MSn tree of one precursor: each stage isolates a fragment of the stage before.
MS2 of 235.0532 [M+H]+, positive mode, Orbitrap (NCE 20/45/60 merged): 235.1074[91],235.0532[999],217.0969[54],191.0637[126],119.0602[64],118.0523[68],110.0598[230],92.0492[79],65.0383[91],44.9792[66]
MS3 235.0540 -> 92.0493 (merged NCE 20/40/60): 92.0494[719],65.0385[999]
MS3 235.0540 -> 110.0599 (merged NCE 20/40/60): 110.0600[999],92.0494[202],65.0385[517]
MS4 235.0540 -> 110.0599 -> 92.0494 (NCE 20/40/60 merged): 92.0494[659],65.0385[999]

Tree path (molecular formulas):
C11H11N2O2S+ -(C5H5NO2S)-> C6H6N+
formula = C11H10N2O2S
smiles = Cc1nc(Cc2ccccn2)sc1C(=O)O
